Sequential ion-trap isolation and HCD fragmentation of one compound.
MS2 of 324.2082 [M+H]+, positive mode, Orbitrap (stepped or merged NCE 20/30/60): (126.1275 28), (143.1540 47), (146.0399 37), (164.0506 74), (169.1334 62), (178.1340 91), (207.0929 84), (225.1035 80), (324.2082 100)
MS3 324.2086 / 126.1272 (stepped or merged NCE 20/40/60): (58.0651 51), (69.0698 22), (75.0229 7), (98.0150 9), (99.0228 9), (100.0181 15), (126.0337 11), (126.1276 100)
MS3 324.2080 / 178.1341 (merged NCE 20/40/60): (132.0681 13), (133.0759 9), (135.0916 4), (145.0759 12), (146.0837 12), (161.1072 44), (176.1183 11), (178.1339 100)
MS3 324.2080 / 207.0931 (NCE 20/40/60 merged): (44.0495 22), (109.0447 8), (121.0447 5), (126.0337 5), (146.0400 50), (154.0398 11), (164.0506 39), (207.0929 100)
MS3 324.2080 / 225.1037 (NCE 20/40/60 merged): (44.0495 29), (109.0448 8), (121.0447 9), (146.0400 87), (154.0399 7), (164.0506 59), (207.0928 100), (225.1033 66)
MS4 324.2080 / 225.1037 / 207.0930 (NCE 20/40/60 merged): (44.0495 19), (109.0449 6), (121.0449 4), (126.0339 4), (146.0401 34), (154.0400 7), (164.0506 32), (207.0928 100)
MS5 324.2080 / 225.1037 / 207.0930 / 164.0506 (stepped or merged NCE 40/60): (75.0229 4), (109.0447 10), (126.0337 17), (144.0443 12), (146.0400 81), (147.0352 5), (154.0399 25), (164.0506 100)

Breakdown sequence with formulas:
C17H27FN3O2+, minus C9H11FN2O2 gives C8H16N+
C17H27FN3O2+, minus C7H11FO2 gives C10H16N3+
C17H27FN3O2+, minus C6H15NO gives C11H12FN2O+
C17H27FN3O2+, minus C6H13N gives C11H14FN2O2+, minus H2O gives C11H12FN2O+, minus C2H5N gives C9H7FNO+
So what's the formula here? C17H26FN3O2. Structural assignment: CN(CCNC(=O)NCC(O)c1cccc(F)c1)C1CCCC1.
